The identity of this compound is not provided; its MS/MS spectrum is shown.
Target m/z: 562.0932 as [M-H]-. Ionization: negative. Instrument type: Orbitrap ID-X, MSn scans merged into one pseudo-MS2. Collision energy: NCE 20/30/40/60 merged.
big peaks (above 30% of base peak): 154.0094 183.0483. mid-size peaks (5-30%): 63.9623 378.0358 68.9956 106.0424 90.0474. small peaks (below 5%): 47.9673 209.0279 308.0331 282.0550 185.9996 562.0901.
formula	C25H20F7NO4S
groups	amide; sulfone; alcohol; benzene ring; trifluoromethyl; aryl fluoride
smiles	CCS(=O)(=O)c1ccc(CC(=O)Nc2ccc(-c3ccc(C(O)(C(F)(F)F)C(F)(F)F)cc3F)cc2)cc1
